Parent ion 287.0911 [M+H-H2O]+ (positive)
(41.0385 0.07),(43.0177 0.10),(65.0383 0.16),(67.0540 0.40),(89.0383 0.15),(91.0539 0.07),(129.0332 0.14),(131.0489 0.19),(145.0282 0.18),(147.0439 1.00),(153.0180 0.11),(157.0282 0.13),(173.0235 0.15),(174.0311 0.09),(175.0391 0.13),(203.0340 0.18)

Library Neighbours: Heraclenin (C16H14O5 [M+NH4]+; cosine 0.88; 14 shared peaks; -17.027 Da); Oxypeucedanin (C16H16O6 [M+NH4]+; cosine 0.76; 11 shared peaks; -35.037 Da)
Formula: C16H16O6
Precursor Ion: C16H15O5+
Instrument: Orbitrap ID-X
Collision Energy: NCE 60
